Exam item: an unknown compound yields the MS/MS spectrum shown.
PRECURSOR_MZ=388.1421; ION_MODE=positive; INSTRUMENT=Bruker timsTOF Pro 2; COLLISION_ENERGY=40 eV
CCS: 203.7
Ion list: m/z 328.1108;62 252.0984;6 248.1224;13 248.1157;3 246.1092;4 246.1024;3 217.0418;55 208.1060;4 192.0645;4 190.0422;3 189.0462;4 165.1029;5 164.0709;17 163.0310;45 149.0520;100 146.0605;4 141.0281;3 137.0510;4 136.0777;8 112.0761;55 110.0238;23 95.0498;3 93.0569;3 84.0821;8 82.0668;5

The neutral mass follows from [M+H]+ as 388.1421 - 1.0073 = 387.1348 Da.
109 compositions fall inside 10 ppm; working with C18H18FN5O4 (+1.4 ppm; RDBE 12).
Taking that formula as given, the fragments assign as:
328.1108 C17H15FN3O3+, loss of CH4N2O
217.0418 C11H6FN2O2+, loss of C7H13N3O2
164.0709 C9H10NO2+, loss of C9H9FN4O2
163.0310 C8H4FN2O+, loss of C10H15N3O3
149.0520 C8H6FN2+, loss of C10H13N3O4
112.0761 C6H10NO+, loss of C12H9FN4O3
110.0238 C5H4NO2+, loss of C13H15FN4O2
84.0821 C5H10N+, loss of C13H9FN4O4; tetrahydropyridinium (piperidine type)
82.0668 C5H8N+, loss of C13H11FN4O4
Putative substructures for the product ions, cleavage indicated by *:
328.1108 *C(=O)CC(*)C(=O)N1CCCC(c2nc(-c3ccc(F)cc3)no2)C1
163.0310 *c1nc(-c2ccc(F)cc2)no1
112.0761 *C(=O)N1CCCC(*)C1
84.0821 *C1CCCN(*)C1
Result: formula C18H18FN5O4, SMILES O=C1CC(C(=O)N2CCCC(c3nc(-c4ccc(F)cc4)no3)C2)NC(=O)N1
